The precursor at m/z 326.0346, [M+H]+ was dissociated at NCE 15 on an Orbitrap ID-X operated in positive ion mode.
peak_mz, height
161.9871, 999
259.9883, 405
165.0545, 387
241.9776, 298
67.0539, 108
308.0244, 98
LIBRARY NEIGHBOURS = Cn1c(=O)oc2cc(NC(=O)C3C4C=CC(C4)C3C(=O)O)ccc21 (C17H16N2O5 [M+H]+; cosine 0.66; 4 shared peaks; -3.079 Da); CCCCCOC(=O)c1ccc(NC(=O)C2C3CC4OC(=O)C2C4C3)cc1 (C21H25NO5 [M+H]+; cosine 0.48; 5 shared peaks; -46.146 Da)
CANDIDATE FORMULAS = C15H13Cl2NO3 (+0.2 ppm), C8H14F3NO5S2 (+2.4 ppm), C10H6F2N7O2P (-4.7 ppm); 42 CHNOPSFCl formulas within 5 ppm
FORMULA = C15H13Cl2NO3
PRECURSOR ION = C15H14Cl2NO3+
FRAGMENTS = 308.0244 C15H12Cl2NO2+, 259.9883 C10H8Cl2NO3+, 241.9776 C10H6Cl2NO2+, 165.0545 C9H9O3+, 161.9871 C6H6Cl2N+, 67.0539 C5H7+
NEUTRAL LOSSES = H2O (water) to 308.0244
SMILES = O=C(Nc1ccc(Cl)c(Cl)c1)C1C2C=CC(C2)C1C(=O)O
